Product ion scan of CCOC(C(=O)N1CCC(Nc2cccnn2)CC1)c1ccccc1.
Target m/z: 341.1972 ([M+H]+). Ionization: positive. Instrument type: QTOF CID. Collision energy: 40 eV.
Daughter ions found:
# strong, over 30%
148.088 [C8H10N3+]; 162.104 [C9H12N3+]; 200.108 [C13H14NO+]
# medium, 5 to 30%
82.066 [C5H8N+]; 134.072 [C7H8N3+]; 146.061 [C9H8NO+]; 267.161 [C16H19N4+]; 91.055 [C7H7+]; 108.057 [C5H6N3+]; 172.113 [C12H14N+]; 107.051 [C7H7O+]; 96.057 [C4H6N3+]
CCS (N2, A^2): 176.3
